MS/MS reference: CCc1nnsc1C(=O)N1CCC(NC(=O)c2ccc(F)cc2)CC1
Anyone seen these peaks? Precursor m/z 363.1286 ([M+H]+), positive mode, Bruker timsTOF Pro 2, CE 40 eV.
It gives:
249.1047|5 140.0511|8(C7H7FNO+) 123.0242|100(C7H4FO+) 113.0057|17 95.0293|8(C6H4F+) 84.9739|6 82.0650|2(C5H8N+)
